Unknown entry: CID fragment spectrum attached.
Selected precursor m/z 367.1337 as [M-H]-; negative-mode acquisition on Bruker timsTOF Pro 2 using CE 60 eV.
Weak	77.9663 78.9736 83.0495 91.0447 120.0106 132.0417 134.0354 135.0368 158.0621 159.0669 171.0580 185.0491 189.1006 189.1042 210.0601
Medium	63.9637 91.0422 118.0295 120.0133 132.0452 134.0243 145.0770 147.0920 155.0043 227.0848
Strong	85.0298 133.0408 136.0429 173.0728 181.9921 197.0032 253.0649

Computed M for [M-H]-: 367.1337 + 1.0073 = 368.1410
Of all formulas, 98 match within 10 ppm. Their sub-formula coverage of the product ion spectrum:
C17H24N2O5S +1.0 ppm, 100%
C17H22ClFN4O2 -1.5 ppm, 94%
C19H21N4O2P +2.1 ppm, 95%
C18H26ClN2O2P -2.9 ppm, 94%
C17H24N2O5S explains m/z 63.9637 as O2S-, a fragment for which C19H21N4O2P has no subformula.
Top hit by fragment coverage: C17H24N2O5S [+1.0 ppm, RDBE 7]
Product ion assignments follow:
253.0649 C11H13N2O3S-, loss of C6H10O2
197.0032 C7H5N2O3S-, loss of C10H18O2
181.9921 C7H4NO3S-, loss of C10H19NO2
136.0429 C4H10NO2S-, loss of C13H13NO3
118.0295 C7H4NO-, loss of C10H19NO4S
85.0298 C4H5O2-, loss of C13H18N2O3S
63.9637 O2S-, loss of C17H23N2O3
Substructures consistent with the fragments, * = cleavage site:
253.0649 *C(=O)Nc1cccc(S(=O)(=O)NC(C)(C)C)c1
197.0032 *NS(=O)(=O)c1cccc(NC(*)=O)c1
181.9921 *C(=O)Nc1cccc(S(*)(=O)=O)c1
136.0429 *S(=O)(=O)NC(C)(C)C
The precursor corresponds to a C17H24N2O5S species with structure CCOC(=O)C1(C(=O)Nc2cccc(S(=O)(=O)NC(C)(C)C)c2)CC1.
